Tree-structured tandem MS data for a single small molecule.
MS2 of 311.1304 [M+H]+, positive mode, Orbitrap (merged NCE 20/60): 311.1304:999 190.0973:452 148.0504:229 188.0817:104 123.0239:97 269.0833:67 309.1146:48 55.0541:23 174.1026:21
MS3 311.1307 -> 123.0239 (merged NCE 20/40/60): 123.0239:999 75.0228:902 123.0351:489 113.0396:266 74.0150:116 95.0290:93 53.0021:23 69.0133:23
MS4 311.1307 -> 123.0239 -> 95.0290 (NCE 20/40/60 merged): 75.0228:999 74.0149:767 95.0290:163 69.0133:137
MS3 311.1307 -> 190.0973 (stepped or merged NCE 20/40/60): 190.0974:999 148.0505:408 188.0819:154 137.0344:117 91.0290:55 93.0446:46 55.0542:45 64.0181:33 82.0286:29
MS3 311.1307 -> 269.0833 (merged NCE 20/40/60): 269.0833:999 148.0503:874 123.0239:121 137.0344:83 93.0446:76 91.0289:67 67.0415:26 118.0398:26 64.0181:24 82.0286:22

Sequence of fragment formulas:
C17H16FN4O+ -(C3H6)-> C14H10FN4O+
Formula	C17H15FN4O
Smiles	Fc1ccccc1-c1nc(-c2ccnc(N3CCCC3)c2)no1
Name	4-[5-(2-FLUOROPHENYL)-1,2,4-OXADIAZOL-3-YL]-2-(PYRROLIDIN-1-YL)PYRIDINE
